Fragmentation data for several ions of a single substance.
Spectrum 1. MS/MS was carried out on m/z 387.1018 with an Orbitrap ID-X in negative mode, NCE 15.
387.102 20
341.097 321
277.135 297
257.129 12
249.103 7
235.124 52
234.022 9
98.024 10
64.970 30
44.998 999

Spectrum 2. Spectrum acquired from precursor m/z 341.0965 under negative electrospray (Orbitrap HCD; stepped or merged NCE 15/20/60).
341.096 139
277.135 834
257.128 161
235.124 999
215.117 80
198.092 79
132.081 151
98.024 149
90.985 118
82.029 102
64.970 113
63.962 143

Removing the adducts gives 342.1036 from 387.1018 as [M+HCOO]-, 342.1038 from 341.0965 as [M-H]-.
{"formula": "C15H19FN2O4S", "fragments": "from the [M-H]- precursor, 277.135 C15H18FN2O2-; 257.128 C15H17N2O2-; 235.124 C13H16FN2O-; 132.081 C9H10N-; 98.024 C4H4NO2-", "smiles": "CC(=O)NCC(=O)N1CCC(c2ccccc2F)S(=O)(=O)CC1"}
